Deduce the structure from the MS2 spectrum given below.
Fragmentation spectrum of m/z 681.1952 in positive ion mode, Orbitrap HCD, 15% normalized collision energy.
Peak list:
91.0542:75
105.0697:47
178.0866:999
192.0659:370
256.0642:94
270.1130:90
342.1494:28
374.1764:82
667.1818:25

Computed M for [M+H]+: 681.1952 - 1.0073 = 680.1879
formula_candidates=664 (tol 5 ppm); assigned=C34H36N2O9S2; error=+2.5 ppm; rdbe=18
Candidate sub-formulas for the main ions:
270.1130 C16H16NO3+, loss of C18H21NO6S2
256.0642 C11H14NO4S+, loss of C23H23NO5S
178.0866 C10H12NO2+, loss of C24H25NO7S2
105.0697 C8H9+, loss of C26H28N2O9S2
91.0542 C7H7+, loss of C27H30N2O9S2; benzyl/tropylium
Cleaved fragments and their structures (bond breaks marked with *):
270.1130 *N(*)c1ccc(OCc2ccc(C)cc2)c(C(=O)OC)c1
256.0642 *Cc1ccc(N(CC(=O)OC)S(C)(=O)=O)cc1
178.0866 *Cc1ccc(N(*)CC(=O)OC)cc1
105.0697 *Cc1ccc(C)cc1
The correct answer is PTP1B-IN-2, C34H36N2O9S2, SMILES c1cc(C)ccc1COc1ccc(N(Cc2ccc(N(CC(=O)OC)S(C)(=O)=O)cc2)S(=O)(=O)Cc2ccccc2)cc1C(=O)OC.
